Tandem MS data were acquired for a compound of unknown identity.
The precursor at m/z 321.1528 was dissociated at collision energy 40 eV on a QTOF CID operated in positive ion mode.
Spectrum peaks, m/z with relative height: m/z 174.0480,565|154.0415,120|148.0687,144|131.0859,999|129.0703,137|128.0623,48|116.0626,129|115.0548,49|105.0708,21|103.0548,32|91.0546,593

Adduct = [M+H]+
Neutral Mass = 320.1449
Diagnostic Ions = 91.0546 = benzyl/tropylium
Formula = C16H18F2N4O
Rdbe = 9
Groups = urea, benzene ring, pyrazole
Name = 1-[1-(2,2-difluoroethyl)-1H-pyrazol-3-yl]-3-[(2-phenylcyclopropyl)methyl]urea
Smiles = O=C(NCC1CC1c1ccccc1)Nc1ccn(CC(F)F)n1
